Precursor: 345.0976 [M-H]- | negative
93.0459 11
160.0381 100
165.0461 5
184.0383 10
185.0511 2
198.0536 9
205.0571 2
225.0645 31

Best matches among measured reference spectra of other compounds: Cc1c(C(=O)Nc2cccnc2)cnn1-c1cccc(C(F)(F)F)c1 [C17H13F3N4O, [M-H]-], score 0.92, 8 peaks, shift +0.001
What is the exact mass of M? 346.1041
Provide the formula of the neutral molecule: C17H13F3N4O
Assign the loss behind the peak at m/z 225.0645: C6H4N2O
Which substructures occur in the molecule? amide; benzene ring; pyridine; pyrazole; trifluoromethyl
Tentative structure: Cc1c(C(=O)Nc2ccncc2)cnn1-c1cccc(C(F)(F)F)c1
Instrument: Bruker timsTOF Pro 2
Which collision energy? 40 eV
CCS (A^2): 182.0
